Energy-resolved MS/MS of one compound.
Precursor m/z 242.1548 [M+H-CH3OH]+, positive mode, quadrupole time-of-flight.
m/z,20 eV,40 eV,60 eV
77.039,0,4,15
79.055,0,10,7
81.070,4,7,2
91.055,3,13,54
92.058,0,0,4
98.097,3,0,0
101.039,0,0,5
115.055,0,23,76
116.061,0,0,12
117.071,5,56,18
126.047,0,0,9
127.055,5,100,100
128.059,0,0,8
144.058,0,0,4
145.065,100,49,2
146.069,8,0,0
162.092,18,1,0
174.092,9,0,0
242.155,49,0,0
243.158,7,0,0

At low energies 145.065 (C10H9O+) dominates the spectrum; 127.055 (C10H7+) does so at high energies.
Label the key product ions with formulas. 162.092 C10H12NO+, 145.065 C10H9O+, 127.055 C10H7+, 117.071 C9H9+, 115.055 C9H7+, 91.055 C7H7+, 79.055 C6H7+, 77.039 C6H5+. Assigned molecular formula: C17H23NO2. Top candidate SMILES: COC1(CCNC(=O)C2CC2c2ccccc2)CCC1.
